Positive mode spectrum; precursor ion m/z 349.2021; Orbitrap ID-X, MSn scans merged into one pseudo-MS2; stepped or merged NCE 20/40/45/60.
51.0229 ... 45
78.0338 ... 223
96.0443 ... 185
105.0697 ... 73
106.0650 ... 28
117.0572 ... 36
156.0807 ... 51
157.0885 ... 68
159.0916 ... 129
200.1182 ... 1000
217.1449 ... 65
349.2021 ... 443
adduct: [M+H]+
candidate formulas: C17H29FO6 (0.0 ppm), C21H24N4O (-0.5 ppm), C11H22F2N10O (+0.6 ppm), C14H21FN10 (+3.9 ppm); 17 CHNOPSFCl formulas within 5 ppm
formula: C21H24N4O
smiles: Cc1nn(-c2ccccn2)c(C)c1CCNC(=O)CCc1ccccc1
